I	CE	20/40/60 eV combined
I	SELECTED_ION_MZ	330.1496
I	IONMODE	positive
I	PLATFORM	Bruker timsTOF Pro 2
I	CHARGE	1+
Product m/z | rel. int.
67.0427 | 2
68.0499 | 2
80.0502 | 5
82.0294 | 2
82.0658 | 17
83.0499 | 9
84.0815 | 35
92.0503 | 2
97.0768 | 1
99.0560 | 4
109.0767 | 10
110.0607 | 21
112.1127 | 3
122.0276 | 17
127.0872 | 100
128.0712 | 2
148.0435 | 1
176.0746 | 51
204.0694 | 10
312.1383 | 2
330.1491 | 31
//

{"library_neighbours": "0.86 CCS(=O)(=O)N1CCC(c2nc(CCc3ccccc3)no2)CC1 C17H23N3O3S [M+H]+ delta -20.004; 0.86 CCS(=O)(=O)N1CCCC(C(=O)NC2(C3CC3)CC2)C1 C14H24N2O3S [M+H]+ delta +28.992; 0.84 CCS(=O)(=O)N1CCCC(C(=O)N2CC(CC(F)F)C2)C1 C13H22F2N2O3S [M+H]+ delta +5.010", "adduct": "[M+H]+", "neutral_mass": "329.1409", "candidate_formulas": "C15H19N7S (+0.2 ppm), C10H22F2N5O3P (-1.5 ppm), C14H23N3O4S (+4.2 ppm), C16H24ClNO4 (+8.9 ppm), C15H24NO5P (+9.5 ppm); 45 CHNOPSFCl formulas within 10 ppm", "formula": "C14H23N3O4S", "fragments": "176.0746 C7H14NO2S+; 127.0872 C6H11N2O+; 122.0276 C3H8NO2S+; 84.0815 C5H10N+; 82.0658 C5H8N+", "smiles": "C1COCCC1c1noc(C2CCN(S(=O)(=O)CC)CC2)n1"}
